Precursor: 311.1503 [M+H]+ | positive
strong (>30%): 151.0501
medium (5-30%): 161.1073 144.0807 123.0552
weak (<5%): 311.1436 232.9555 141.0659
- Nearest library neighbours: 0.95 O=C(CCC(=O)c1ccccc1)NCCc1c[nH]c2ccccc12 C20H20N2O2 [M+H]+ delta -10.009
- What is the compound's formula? C17H18N4O2
- Give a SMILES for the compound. Cc1ccc(=O)n(CC(=O)NCCc2c[nH]c3ccccc23)n1
- Instrument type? Orbitrap ID-X
- CE: NCE 20
